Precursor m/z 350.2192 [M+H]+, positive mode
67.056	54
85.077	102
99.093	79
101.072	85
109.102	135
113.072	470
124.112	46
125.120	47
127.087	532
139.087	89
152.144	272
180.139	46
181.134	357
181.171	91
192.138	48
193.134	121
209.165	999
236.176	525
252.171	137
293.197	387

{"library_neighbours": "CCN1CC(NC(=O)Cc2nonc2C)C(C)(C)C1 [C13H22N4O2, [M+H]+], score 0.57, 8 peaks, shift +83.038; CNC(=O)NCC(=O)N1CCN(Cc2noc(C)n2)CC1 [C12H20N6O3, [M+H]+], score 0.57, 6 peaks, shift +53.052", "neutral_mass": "349.2114", "candidate_formulas": "C17H27N5O3 (+1.5 ppm), C12H28ClN9O (+4.0 ppm), C16H31NO7 (+5.4 ppm), C17H27F4N3 (-6.3 ppm), C12H25F2N9O (-8.8 ppm); 19 CHNOPSFCl formulas within 10 ppm", "formula": "C17H27N5O3", "smiles": "Cc1nonc1CC(=O)NC1CCN(C2CCNC2=O)CC(C)(C)C1", "instrument": "Bruker timsTOF Pro 2", "collision_energy": "40 eV", "ccs": "263.5"}
